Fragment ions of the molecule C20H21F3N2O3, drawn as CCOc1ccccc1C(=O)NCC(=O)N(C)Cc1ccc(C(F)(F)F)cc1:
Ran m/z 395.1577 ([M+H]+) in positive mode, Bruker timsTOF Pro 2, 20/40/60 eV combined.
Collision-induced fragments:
131.0208 9
149.0591 45
163.1311 4
178.0882 100
190.0777 38
